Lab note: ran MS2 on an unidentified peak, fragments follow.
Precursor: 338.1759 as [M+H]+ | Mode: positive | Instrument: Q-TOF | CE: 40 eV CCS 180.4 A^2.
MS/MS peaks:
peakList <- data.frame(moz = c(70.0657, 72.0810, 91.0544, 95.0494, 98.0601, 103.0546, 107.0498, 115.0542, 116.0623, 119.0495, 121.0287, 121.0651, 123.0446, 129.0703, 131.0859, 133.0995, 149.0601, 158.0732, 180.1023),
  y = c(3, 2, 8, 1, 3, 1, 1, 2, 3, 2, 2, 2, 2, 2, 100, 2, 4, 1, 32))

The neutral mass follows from [M+H]+ as 338.1759 - 1.0073 = 337.1686 Da.
Got 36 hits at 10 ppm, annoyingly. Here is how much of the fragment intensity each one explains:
C18H24FNO4 -0.9 ppm, 99%
C21H23NO3 +2.5 ppm, 99%
C15H24N5O2P +5.5 ppm, 99%
C14H20FN7O2 +7.0 ppm, 99%
Coverage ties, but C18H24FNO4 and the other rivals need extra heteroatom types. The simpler C21H23NO3 is right (+2.5 ppm; RDBE 11).
The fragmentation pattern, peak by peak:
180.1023 C10H14NO2+, loss of C11H10O
149.0601 C9H9O2+, loss of C12H15NO
131.0859 C10H11+, loss of C11H13NO3
116.0623 C9H8+, loss of C12H16NO3
98.0601 C5H8NO+, loss of C16H16O2
91.0544 C7H7+, loss of C14H17NO3; benzyl/tropylium
70.0657 C4H8N+, loss of C17H16O3
Likely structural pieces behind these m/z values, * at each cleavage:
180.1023 *N(C)CC1COc2ccccc2O1
149.0601 *CC1COc2ccccc2O1
131.0859 *Cc1ccc2c(c1)CCC2
116.0623 *c1ccc2c(c1)CCC2
Hence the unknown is C1CCc2ccc(CC(=O)N(C)CC3COc4ccccc4O3)cc21, corresponding to C21H23NO3.
